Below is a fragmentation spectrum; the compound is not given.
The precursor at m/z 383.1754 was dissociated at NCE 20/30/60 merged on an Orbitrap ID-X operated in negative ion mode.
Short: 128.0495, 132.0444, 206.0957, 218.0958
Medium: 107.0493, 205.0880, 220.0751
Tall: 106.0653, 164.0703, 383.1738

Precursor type [M-H]-; M(neutral) = 383.1754 + 1.0073 = 384.1827 Da.
How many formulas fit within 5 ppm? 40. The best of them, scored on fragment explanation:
C15H22F2N8O2 -1.8 ppm, 93%
C25H24N2O2 -2.9 ppm, 100%
C16H26FN6O2P -3.2 ppm, 98%
For C25H24N2O2, m/z 206.0957 corresponds to C15H12N-; C16H26FN6O2P offers no such fragment.
Going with C25H24N2O2 here - most fragments fit it, -2.9 ppm off, RDBE 15.
What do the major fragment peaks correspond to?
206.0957 C15H12N-, loss of C10H11NO2
205.0880 C15H11N-, loss of C10H12NO2
164.0703 C9H10NO2-, loss of C16H13N
132.0444 C8H6NO-, loss of C17H17NO
107.0493 C7H7O-, loss of C18H16N2O
106.0653 C7H8N-, loss of C18H15NO2
Compound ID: N-[2-(1H-indol-3-yl)-2-phenylethyl]-2-(4-methylphenoxy)acetamide; molecular formula C25H24N2O2; SMILES Cc1ccc(OCC(=O)NCC(c2ccccc2)c2c[nH]c3ccccc23)cc1
